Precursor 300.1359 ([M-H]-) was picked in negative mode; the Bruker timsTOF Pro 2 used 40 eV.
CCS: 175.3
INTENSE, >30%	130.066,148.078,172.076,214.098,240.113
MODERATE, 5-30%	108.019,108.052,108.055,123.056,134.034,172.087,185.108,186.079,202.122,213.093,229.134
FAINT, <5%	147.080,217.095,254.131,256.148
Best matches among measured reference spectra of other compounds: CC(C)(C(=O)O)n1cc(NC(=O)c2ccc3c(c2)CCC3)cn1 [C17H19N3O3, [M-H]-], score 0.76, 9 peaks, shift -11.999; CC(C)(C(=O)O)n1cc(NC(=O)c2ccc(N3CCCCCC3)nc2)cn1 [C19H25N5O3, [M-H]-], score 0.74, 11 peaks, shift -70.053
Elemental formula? C16H19N3O3
Major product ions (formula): 240.113 C14H14N3O-, 214.098 C12H12N3O-, 172.087 C10H10N3-, 148.078 C9H10NO-, 130.066 C9H8N-, 123.056 C6H7N2O-, 108.055 C5H6N3-, 108.019 C4H2N3O-
Proper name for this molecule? 2-[4-(3,5-dimethylbenzamido)-1H-pyrazol-1-yl]-2-methylpropanoic acid
What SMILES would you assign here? Cc1cc(C)cc(C(=O)Nc2cnn(C(C)(C)C(=O)O)c2)c1
